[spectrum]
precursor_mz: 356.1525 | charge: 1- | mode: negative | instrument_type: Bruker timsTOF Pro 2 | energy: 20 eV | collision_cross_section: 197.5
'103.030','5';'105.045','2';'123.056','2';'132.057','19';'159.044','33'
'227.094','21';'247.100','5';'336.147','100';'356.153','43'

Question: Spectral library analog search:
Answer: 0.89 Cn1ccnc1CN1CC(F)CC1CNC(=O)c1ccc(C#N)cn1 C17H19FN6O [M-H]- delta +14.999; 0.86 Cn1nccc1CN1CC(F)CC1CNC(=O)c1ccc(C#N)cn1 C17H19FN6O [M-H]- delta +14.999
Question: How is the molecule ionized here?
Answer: [M-H]-
Question: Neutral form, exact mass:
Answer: 357.1601
Question: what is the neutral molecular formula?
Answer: C18H20FN5O2
Question: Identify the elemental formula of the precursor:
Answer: C18H19FN5O2-
Question: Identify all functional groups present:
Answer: amide; tertiary amine; nitrile; pyridine; pyrrolidine
Question: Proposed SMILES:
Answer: Cc1noc(C)c1CN1CC(F)CC1CNC(=O)c1ccc(C#N)cn1
